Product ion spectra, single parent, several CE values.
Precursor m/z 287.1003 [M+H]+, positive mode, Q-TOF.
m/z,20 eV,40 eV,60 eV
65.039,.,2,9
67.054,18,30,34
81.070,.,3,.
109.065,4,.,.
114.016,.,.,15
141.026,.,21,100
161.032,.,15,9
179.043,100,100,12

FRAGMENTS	179.043 C6H6F3N2O+; 161.032 C6H4F3N2+; 67.054 C5H7+
FORMULA	C13H13F3N2O2
NAME	2-(cyclopent-2-en-1-yl)-N-[2-oxo-5-(trifluoromethyl)-1,2-dihydropyridin-3-yl]acetamide
SMILES	O=C(CC1C=CCC1)Nc1cc(C(F)(F)F)c[nH]c1=O
